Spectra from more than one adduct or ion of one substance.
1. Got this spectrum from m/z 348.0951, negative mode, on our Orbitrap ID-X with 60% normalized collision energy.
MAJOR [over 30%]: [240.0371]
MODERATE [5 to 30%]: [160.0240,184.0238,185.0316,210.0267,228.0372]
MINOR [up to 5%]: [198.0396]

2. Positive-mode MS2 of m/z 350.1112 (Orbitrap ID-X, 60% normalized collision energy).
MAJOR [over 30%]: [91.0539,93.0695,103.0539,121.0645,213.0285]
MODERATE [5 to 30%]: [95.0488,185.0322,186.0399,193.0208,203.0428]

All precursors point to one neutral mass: 349.1024 from 348.0951 as [M-H]-, 349.1039 from 350.1112 as [M+H]+.
Which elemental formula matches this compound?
C17H14F3N3O2
Fragmentation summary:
from the [M-H]- precursor, 210.0267 C9H3F3N3-; 185.0316 C8H4F3N2-; 184.0238 C8H3F3N2-
Write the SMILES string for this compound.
O=C(NCCc1ccc(O)cc1)c1ccc2nc(C(F)(F)F)[nH]c2c1
Give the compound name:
N-[2-(4-hydroxyphenyl)ethyl]-2-(trifluoromethyl)-1H-benzimidazole-6-carboxamide
